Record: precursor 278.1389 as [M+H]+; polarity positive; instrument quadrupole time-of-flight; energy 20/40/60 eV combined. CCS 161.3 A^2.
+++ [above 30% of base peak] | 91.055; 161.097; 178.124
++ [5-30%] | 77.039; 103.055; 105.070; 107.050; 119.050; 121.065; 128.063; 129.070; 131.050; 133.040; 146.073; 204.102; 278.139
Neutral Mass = 277.1314
Formula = C15H19NO4
Diagnostic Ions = 77.039 = phenyl
Smiles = COc1ccccc1C1(CNC(=O)C(C)C(=O)O)CC1
Name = 2-({[1-(2-methoxyphenyl)cyclopropyl]methyl}carbamoyl)-2-methylacetic acid
